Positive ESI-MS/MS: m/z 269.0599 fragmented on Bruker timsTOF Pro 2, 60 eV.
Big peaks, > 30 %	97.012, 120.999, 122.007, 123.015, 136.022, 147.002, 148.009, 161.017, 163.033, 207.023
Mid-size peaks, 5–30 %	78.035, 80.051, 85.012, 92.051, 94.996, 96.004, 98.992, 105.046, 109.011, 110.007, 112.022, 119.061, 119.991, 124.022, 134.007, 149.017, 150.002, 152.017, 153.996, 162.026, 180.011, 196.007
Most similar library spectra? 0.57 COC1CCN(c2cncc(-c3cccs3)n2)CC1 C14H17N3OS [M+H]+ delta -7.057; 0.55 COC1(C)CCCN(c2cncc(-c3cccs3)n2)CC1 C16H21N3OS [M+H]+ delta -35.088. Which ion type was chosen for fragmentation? [M+H]+. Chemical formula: C11H12N2O4S. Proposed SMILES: COCc1nc(OC)c2c(C)c(C(=O)O)sc2n1.
